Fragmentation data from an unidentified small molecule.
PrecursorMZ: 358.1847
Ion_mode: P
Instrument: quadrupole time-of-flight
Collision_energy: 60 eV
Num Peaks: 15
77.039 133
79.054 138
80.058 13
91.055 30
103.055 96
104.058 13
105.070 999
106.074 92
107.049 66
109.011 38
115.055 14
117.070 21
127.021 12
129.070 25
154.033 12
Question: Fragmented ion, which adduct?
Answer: [M+H]+
Question: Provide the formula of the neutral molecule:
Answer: C21H27NO2S
Question: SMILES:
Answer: CCS(=O)(=O)c1ccc(CNC(Cc2ccccc2C)C2CC2)cc1
